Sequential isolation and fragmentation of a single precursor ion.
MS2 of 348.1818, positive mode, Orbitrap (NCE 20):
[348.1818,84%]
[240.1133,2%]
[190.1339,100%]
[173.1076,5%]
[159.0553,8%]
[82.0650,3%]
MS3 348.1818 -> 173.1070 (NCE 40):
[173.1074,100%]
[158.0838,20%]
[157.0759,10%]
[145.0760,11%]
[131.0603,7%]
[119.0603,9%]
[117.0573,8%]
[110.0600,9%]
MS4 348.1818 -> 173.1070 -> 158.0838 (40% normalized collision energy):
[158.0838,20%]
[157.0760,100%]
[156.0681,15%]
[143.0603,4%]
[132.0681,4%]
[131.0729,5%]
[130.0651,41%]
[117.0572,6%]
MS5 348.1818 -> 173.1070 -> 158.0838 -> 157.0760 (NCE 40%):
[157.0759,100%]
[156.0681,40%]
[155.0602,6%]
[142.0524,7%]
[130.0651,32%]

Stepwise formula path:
C20H22N5O+ -(C9H9N3O)-> C11H13N2+ -(CH3)-> C10H10N2+ -(H)-> C10H9N2+
Q: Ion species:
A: [M+H]+
Q: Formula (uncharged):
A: C20H21N5O
Q: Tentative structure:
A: O=C(Cc1[nH]nc2ccccc12)N1Cc2ncccc2N2CCCC2C1
